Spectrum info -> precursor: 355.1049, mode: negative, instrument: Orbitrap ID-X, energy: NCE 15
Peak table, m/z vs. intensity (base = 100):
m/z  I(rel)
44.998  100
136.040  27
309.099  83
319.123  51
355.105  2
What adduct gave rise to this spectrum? [M+HCOO]-. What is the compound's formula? C16H14N4O3. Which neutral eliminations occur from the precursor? CH2O2 (formic acid from the adduct) to 309.099. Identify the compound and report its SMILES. O=C(NCc1cnn2ccccc12)Nc1ccc2c(c1)OCO2.
